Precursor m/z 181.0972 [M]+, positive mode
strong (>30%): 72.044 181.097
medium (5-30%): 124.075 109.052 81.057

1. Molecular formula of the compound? C9H13N2O2+
2. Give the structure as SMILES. CN(C)C(=O)Oc1ccc[n+](C)c1
3. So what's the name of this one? pyridostigmine
4. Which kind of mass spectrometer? Orbitrap ID-X
5. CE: NCE 20/30/60 merged
